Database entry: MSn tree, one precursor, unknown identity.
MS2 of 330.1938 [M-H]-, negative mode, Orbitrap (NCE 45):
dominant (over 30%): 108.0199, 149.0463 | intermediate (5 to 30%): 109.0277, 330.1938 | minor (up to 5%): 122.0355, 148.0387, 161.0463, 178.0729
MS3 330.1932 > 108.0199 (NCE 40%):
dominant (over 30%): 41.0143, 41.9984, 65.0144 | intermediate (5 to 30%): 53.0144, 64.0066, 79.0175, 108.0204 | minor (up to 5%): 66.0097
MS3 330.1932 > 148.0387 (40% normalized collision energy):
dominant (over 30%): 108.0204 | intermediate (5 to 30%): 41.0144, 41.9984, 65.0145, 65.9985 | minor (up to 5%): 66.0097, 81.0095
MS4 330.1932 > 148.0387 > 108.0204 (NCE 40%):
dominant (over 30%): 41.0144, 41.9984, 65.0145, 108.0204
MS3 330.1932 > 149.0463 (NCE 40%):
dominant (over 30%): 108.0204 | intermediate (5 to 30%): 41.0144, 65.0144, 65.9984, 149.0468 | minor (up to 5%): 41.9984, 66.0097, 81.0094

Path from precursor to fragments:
C17H24N5O2- -(C11H20NO)-> C6H4N4O- -(C2H2N)-> C4H2N3O-
C17H24N5O2- -(C11H19NO)-> C6H5N4O-
Formula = C17H25N5O2
Smiles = CC(C)C1CCC(C(=O)NCCc2nnc3c(=O)[nH]ccn23)CC1
